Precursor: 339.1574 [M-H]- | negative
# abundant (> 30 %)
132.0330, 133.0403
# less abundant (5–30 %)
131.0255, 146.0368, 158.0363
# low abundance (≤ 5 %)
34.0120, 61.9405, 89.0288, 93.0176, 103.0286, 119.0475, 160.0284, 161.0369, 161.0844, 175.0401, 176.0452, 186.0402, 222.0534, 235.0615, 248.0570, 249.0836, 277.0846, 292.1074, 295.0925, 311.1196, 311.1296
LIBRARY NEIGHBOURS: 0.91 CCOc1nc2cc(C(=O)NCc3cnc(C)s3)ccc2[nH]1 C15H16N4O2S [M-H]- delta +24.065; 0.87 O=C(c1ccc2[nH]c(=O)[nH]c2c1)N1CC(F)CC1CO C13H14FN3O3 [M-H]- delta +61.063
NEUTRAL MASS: 340.1648
FORMULA: C17H20N6O2
SMILES: CCOc1nc2cc(C(=O)NCc3ccnc(N(C)C)n3)ccc2[nH]1
INSTRUMENT: Bruker timsTOF Pro 2
COLLISION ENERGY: 60 eV
CCS: 260.4
